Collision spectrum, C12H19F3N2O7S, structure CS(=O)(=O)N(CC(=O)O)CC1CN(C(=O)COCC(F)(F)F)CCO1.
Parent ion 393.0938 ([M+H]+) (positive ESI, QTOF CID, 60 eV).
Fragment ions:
High, over 30%: [113.021, 122.028 [C3H8NO2S+]]
Mid, 5 to 30%: [68.050 [C4H6N+], 70.066 [C4H8N+], 78.985 [CH3O2S+], 82.066 [C5H8N+], 98.061 [C5H8NO+], 108.014 [C2H6NO2S+], 114.056 [C5H8NO2+], 127.034, 127.037, 148.042, 185.042]
Low, up to 5%: [84.082 [C5H10N+], 112.075, 113.079, 147.088, 184.058, 185.039, 198.072]
CCS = 174.8
